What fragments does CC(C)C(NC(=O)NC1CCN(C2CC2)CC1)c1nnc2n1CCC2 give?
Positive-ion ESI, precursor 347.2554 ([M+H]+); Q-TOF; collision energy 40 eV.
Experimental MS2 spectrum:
strong (>30%): 110.0715 [C5H8N3+] 164.1188 [C9H14N3+] 207.1244 [C10H15N4O+]
medium (5-30%): 124.1124 [C8H14N+] 141.1388 [C8H17N2+] 167.1182 [C9H15N2O+] 181.1458 [C9H17N4+]
weak (<5%): 136.0884 [C7H10N3+]
CCS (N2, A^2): 187.1
